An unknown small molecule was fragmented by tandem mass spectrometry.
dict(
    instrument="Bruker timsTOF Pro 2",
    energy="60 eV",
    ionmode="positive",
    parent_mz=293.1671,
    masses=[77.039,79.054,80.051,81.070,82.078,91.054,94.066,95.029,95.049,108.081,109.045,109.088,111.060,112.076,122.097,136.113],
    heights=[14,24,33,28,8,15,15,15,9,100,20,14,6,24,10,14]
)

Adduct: [M+H]+. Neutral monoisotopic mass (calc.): 292.1587. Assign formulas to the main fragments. 112.076 C6H10NO+, 108.081 C7H10N+, 81.070 C6H9+. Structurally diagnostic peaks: 109.045 = fluorobenzyl; 77.039 = phenyl. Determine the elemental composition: C16H21FN2O2. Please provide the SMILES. NC(=O)C12CCCC1CN(CCOc1ccc(F)cc1)C2.
